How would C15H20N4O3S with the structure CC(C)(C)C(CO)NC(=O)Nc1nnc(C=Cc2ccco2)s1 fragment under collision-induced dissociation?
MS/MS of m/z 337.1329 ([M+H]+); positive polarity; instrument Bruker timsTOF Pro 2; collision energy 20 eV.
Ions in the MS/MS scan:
1) 118.1230=31 "C6H16NO+"
2) 194.0388=73 "C8H8N3OS+"
3) 220.0181=100 "C9H6N3O2S+"
4) 337.1335=35 "C15H21N4O3S+"
